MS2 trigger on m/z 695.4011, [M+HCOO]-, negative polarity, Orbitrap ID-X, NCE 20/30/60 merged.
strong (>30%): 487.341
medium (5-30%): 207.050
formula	C36H58O10
smiles	CC1(C)CCC2(C(=O)OC3OC(CO)C(O)C(O)C3O)CCC3(C)C(=CCC4C5(C)CC(O)C(O)C(C)(C)C5CCC43C)C2C1O
name	Arjunetin
